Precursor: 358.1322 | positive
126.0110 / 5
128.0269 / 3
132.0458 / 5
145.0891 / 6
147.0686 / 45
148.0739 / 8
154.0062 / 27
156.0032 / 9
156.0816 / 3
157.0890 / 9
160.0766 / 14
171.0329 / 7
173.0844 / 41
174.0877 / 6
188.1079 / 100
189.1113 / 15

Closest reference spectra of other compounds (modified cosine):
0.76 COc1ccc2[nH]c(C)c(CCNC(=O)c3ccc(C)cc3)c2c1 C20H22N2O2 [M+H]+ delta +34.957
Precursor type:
[M+H]+
Formula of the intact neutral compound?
C19H20ClN3O2
Suggested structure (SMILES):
c1(C)cc(Cl)c(C(=O)NCC(C)c2c[nH]c3ccc(OC)cc23)cn1
Which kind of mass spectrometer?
Bruker timsTOF Pro 2
Collision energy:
40 eV
Collision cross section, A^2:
175.7
